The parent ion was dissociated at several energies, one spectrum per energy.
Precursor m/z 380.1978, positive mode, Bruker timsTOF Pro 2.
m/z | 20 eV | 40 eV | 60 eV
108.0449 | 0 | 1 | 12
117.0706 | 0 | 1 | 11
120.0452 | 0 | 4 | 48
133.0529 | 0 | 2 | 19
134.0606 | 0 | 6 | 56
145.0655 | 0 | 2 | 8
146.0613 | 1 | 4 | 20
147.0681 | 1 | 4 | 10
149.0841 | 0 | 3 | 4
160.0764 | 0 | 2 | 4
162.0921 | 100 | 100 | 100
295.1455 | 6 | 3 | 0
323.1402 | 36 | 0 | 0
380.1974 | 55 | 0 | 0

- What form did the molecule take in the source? [M+H]+
- Main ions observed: 323.1402 C19H19N2O3+; 162.0921 C10H12NO+; 147.0681 C9H9NO+; 146.0613 C9H8NO+; 134.0606 C8H8NO+; 133.0529 C8H7NO+; 120.0452 C7H6NO+; 117.0706 C9H9+
- Empirical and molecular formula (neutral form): C22H25N3O3
- Inferred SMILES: CC1COc2ccccc2N1CC(=O)NCc1cccc(C(=O)NC2CC2)c1
